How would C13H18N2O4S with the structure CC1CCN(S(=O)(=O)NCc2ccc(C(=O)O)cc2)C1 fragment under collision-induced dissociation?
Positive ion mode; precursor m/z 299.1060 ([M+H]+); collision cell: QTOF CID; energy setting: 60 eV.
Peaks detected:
77.039[24] <C6H5+>
79.054[5] <C6H7+>
89.039[3] <C7H5+>
107.049[100] <C7H7O+>
135.044[10] <C8H7O2+>
Collision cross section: 161.4
